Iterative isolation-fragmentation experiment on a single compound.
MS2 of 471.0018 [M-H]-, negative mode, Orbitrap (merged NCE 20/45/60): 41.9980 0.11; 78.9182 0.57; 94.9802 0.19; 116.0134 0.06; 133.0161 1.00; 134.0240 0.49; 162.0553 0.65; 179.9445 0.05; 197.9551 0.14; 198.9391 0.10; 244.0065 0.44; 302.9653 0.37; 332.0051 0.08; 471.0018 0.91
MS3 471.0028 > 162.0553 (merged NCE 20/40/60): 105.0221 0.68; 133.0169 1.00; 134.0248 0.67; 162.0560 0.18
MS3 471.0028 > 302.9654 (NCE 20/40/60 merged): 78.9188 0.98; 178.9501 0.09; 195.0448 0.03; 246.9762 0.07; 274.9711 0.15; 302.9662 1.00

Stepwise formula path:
C21H16BrN2O4S- -(C12H8BrNO2S)-> C9H8NO2-
FORMULA: C21H17BrN2O4S
SMILES: c1ccsc1C(=O)Oc1ccc(C=NNC(=O)c2ccc(Br)cc2)cc1OCC
